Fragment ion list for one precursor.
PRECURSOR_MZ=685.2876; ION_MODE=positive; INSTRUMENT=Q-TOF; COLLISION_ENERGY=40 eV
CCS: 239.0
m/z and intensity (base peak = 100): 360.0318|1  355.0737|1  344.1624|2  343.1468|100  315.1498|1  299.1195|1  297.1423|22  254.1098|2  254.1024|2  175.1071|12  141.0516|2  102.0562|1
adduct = [2M+H]+
formula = C16H20F2N2O4
name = 2-{[(4R)-1-[3-(2,5-difluorophenyl)propanoyl]-4-hydroxypyrrolidin-3-yl](methyl)amino}acetic acid
smiles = C1C(O)C(N(C)CC(=O)O)CN1C(=O)CCc1cc(F)ccc1F
